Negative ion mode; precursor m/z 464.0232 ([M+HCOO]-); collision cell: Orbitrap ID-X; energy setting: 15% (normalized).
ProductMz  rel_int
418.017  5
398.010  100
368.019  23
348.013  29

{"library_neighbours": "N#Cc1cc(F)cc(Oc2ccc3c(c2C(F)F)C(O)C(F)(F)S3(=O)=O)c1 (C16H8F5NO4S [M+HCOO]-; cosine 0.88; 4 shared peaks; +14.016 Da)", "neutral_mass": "419.0251", "formula": "C17H10F5NO4S", "fragments": "418.017 C17H9F5NO4S-", "class": "Ethers", "name": "(Rac)-PT2399", "smiles": "N#Cc1cc(F)cc(Oc2ccc(S(=O)(=O)C(F)F)c3c2CC(F)(F)C3O)c1"}
